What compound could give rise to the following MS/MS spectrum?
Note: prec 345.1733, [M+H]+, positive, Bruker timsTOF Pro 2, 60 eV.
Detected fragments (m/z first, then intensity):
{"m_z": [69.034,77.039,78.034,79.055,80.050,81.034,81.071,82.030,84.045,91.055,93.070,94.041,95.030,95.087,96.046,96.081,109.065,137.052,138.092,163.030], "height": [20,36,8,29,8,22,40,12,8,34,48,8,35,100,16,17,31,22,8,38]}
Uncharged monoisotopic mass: 344.1649. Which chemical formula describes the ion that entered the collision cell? C18H22FN4O2+. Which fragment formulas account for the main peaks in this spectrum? 163.030 C8H4FN2O+; 137.052 C7H6FN2+; 96.081 C6H10N+; 95.087 C7H11+; 95.030 C6H4F+; 93.070 C7H9+; 81.071 C6H9+; 81.034 C5H5O+. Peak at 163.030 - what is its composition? C8H4FN2O+. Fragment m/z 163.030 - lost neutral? C10H18N2O. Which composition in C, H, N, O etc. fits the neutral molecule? C18H21FN4O2. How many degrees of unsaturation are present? 10. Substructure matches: urea, benzene ring, piperidine, pyrrolidine, aryl fluoride. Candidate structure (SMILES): c1ccc(-c2noc(C(C)NC(=O)N3CC4C(C3)C4(C)C)n2)cc1F.
